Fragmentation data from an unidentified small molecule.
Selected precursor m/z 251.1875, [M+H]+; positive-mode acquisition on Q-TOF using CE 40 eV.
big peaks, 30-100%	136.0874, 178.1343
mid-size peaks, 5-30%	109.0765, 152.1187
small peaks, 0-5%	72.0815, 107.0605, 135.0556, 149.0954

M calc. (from [M+H]+): 251.1875 - 1.0073 = 250.1802 Da
Entry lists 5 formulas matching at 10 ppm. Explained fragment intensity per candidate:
C10H23FN4O2 -1.1 ppm, 2%
C11H27N2O2P -3.2 ppm, 89%
C13H22N4O +3.4 ppm, 100%
C12H27ClN2O -3.9 ppm, 79%
C12H26O5 +8.8 ppm, 0%
The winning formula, C13H22N4O, shows a +3.4 ppm deviation and RDBE 5.
Going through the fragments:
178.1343 C10H16N3+, loss of C3H7NO
152.1187 C8H14N3+, loss of C5H9NO
136.0874 C7H10N3+, loss of C6H13NO
109.0765 C6H9N2+, loss of C7H14N2O
72.0815 C4H10N+, loss of C9H13N3O
With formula C13H22N4O, the structure that explains the spectrum is CCCN1CCc2c(cnn2C)C1C(=O)N(C)C.
